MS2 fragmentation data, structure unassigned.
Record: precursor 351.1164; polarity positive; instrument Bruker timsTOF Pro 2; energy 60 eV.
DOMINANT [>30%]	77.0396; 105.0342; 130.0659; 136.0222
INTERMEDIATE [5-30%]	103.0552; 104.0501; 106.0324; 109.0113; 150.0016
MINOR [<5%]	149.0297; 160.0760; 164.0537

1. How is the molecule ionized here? [M+H]+
2. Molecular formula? C20H18N2O2S
3. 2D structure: Cc1nc(-c2ccccc2)oc1C(=O)N1CCCSc2ccccc21
